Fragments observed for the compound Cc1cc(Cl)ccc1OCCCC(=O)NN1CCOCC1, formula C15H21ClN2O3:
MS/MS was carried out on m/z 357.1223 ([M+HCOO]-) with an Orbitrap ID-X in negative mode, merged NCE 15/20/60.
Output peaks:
44.998 100 | 141.010 66 | 311.115 6
